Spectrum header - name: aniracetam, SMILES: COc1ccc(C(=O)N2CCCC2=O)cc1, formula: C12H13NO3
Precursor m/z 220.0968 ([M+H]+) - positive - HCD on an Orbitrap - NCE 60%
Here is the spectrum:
51.0227 3
53.0383 7
77.0382 16
79.0538 12
92.0252 40
95.0487 100
107.0487 4
125.0592 35
135.0436 78
